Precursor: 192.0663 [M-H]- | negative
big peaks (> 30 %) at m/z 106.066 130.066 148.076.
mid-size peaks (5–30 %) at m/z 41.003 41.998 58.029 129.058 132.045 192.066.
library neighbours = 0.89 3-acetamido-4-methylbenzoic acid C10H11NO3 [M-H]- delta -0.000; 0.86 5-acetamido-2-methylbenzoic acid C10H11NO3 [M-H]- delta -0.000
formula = C10H11NO3
fragments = 148.076 C9H10NO-; 132.045 C8H6NO-; 130.066 C9H8N-; 129.058 C9H7N-; 106.066 C7H8N-; 58.029 C2H4NO-; 41.998 CNO-; 41.003 C2HO-
neutral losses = CO2 (carbon dioxide) to 148.076
smiles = CC(=O)Nc1cccc(C(=O)O)c1C
name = 3-ACETAMIDO-2-METHYLBENZOIC ACID
instrument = Orbitrap ID-X, MSn scans merged into one pseudo-MS2
collision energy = NCE 20/30/40/60 merged
